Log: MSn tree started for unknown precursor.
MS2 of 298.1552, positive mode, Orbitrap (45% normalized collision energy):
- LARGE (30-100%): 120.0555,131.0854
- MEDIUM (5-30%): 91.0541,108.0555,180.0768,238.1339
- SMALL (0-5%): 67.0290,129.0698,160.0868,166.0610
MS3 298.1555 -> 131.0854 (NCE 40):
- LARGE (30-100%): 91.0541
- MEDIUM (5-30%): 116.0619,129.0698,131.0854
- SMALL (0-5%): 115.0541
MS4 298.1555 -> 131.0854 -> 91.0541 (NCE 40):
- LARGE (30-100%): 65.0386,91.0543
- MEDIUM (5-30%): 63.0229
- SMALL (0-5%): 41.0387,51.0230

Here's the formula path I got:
C17H20N3O2+ -(C7H9N3O2)-> C10H11+ -(C3H4)-> C7H7+
ADDUCT	[M+H]+
FORMULA	C17H19N3O2
SMILES	COC(=O)c1cc(C)nc(N2CCC(c3ccccc3)C2)n1
